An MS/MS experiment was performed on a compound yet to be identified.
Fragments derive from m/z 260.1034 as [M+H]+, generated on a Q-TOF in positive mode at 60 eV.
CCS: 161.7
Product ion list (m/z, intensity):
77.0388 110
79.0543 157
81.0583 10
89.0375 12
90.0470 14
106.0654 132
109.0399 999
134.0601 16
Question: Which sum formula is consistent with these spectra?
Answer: C13H13N3O3
Question: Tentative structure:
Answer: Cc1cc(C(=O)Nc2ccc(C(=O)O)c(C)c2)n[nH]1
